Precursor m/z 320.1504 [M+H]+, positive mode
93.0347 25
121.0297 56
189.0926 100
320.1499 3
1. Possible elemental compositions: C12H22ClF4N3 (-2.2 ppm), C15H26FNOS2 (-2.7 ppm), C17H21NO5 (+3.6 ppm), C10H18FN7O4 (+8.4 ppm); 34 CHNOPSFCl formulas within 10 ppm
2. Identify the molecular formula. C17H21NO5
3. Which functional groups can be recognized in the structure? carboxylic acid, amide, benzene ring, morpholine
4. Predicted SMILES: O=C(O)C1COCCN1C(=O)c1cccc(OC2CCCC2)c1
5. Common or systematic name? 4-[3-(cyclopentyloxy)benzoyl]morpholine-3-carboxylic acid
6. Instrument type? Bruker timsTOF Pro 2
7. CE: stepped 20/40/60 eV
8. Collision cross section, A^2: 179.8
